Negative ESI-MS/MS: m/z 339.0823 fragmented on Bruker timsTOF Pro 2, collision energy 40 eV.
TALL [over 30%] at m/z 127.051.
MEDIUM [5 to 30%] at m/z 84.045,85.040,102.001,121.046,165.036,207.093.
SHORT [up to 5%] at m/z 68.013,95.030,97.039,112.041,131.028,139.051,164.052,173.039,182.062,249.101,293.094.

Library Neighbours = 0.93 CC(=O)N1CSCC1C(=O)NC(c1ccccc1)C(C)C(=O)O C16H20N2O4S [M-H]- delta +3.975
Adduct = [M-H]-
Candidate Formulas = C15H17FN2O4S (+0.8 ppm), C11H17FN2O9 (-6.6 ppm), C14H20Cl2F2N2O (-7.3 ppm); 95 CHNOPSFCl formulas within 10 ppm
Formula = C15H17FN2O4S
Smiles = CC(=O)N1CSCC1C(=O)NC(CC(=O)O)c1ccc(F)cc1
